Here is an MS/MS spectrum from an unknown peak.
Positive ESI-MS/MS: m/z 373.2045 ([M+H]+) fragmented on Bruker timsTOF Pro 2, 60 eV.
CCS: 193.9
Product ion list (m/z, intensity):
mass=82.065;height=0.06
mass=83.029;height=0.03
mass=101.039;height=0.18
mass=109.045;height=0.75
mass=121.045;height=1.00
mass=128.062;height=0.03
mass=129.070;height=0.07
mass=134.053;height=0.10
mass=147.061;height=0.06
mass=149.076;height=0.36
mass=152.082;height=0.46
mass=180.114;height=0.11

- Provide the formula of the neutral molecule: C20H25FN4O2
- Functional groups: amide; benzene ring; aryl fluoride
- Enter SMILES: O=C(NCCCn1nc2n(c1=O)CCCC2)C1(c2ccc(F)cc2)CCC1
